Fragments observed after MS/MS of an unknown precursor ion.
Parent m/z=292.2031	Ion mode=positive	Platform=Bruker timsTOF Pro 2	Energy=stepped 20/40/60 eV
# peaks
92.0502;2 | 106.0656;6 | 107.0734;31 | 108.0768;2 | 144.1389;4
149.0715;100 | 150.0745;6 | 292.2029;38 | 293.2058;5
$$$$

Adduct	[M+H]+
Formula	C16H25N3O2
Rdbe	6
Smiles	Cc1ccc(CNC(=O)N2CCOCC2CC(C)C)cn1
